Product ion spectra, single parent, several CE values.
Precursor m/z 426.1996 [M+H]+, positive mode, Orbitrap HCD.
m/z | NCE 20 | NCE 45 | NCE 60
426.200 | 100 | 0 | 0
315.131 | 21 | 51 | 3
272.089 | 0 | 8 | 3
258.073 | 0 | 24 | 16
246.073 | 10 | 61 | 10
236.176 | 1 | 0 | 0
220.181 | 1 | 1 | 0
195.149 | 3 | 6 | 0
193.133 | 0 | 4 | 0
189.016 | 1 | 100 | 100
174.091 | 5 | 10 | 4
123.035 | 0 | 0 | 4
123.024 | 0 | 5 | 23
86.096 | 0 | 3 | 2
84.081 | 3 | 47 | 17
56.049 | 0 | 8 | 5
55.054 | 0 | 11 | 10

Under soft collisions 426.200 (C21H27F3N3O3+) leads; under hard collisions 189.016 (C8H4F3O2+) leads.
FRAGMENTS	315.131 C15H18F3N2O2+; 258.073 C12H11F3NO2+; 246.073 C11H11F3NO2+; 189.016 C8H4F3O2+; 123.024 C7H4FO+; 84.081 C5H10N+; 55.054 C4H7+
FORMULA	C21H26F3N3O3
SMILES	C1CCN(C2CCN(CC3CC3)C2=O)CCN1C(=O)c1ccccc1OC(F)(F)F
NAME	1-(CYCLOPROPYLMETHYL)-3-{4-[2-(TRIFLUOROMETHOXY)BENZOYL]-1,4-DIAZEPAN-1-YL}PYRROLIDIN-2-ONE
